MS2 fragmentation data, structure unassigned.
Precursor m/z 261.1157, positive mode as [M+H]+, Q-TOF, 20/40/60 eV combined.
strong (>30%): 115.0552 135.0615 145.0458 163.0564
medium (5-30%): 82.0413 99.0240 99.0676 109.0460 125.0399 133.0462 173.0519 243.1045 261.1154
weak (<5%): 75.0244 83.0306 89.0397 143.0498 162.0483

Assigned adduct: [M+H]+. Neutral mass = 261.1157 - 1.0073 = 260.1084 Da.
10 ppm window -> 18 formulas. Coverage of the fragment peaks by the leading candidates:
C10H14F2N4O2 -0.2 ppm, 30%
C13H13FN4O +4.2 ppm, 100%
C16H12N4 +8.6 ppm, 54%
C8H13F5N4 +9.2 ppm, 59%
m/z 243.1045: C13H12FN4+ (C13H13FN4O); unassigned (C8H13F5N4).
In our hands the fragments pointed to C13H13FN4O: +4.2 ppm, RDBE 9.
Key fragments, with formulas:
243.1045 C13H12FN4+, loss of water (H2O)
163.0564 C10H8FO+, loss of C3H6N4
145.0458 C10H6F+, loss of C3H8N4O
135.0615 C9H8F+, loss of C4H6N4O
133.0462 C9H6F+, loss of C4H8N4O
109.0460 C7H6F+, loss of C6H8N4O; fluorobenzyl
99.0676 C3H7N4+, loss of C10H7FO
Explained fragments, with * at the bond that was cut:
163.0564 *C(=O)C1CC1c1ccc(F)cc1
135.0615 *C1CC1c1ccc(F)cc1
133.0462 *C1CC1c1ccc(F)cc1
109.0460 *C(*)c1ccc(F)cc1
What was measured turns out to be O=C(NCc1ncn[nH]1)C1CC1c1ccc(F)cc1, i.e. C13H13FN4O.
